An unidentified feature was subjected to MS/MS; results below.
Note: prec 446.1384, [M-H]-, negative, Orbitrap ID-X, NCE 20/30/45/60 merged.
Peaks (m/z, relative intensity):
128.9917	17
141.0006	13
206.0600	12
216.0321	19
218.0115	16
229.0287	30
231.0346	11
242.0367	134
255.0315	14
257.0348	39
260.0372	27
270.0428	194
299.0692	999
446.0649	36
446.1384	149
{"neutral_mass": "447.1462", "formula": "C24H22ClN5O2", "rdbe": "16", "groups": "urea; benzene ring; pyrazole; pyrimidine; aryl chloride", "smiles": "CCc1ccc(NC(=O)N2CCc3nc4cc(-c5ccccc5Cl)[nH]n4c(=O)c3C2)cc1"}
